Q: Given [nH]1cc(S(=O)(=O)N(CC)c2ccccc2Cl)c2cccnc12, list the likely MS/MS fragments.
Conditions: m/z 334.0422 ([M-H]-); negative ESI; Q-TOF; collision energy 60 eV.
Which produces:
m_z = { 116.038, 115.030, 132.032 };
int = { 100, 60, 11 };
label = ["C7H4N2-", "C7H3N2-", ""]
Ion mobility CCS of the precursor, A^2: 168.1
